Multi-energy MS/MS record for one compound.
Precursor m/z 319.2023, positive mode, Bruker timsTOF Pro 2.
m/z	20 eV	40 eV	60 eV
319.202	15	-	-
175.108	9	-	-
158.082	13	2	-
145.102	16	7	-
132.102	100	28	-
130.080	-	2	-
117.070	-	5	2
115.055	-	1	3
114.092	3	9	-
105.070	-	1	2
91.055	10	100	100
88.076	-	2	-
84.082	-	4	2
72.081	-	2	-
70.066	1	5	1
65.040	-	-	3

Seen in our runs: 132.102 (C6H14NO2+) tops the low-energy scan, 91.055 (C7H7+) tops the high-energy scan.
1. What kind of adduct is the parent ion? [M+H]+
2. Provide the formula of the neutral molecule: C18H26N2O3
3. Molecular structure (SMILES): C=CCCC(NC(=O)N1CC(C)OC(CO)C1)c1ccccc1
